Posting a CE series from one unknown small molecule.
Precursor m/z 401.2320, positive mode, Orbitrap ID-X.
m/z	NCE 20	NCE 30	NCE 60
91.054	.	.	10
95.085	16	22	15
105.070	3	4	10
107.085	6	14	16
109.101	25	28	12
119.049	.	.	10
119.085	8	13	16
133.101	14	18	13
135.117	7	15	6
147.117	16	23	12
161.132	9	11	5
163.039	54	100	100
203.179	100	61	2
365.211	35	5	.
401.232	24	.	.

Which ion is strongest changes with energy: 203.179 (C15H23+) at the low end, 163.039 (C9H7O3+) at the high end.
Adduct: [M+H]+
Formula: C24H32O5
Class: Phenylpropanoids and polyketides / Coumarins and derivatives
Np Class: Shikimates and Phenylpropanoids; Coumarins
Smiles: CC1(O)CCC2C(C)(C)C(O)CCC2(C)C1COc1ccc2ccc(=O)oc2c1
Name: 7-[(2,6-dihydroxy-2,5,5,8a-tetramethyl-3,4,4a,6,7,8-hexahydro-1H-naphthalen-1-yl)methoxy]chromen-2-one
Main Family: Apiaceae
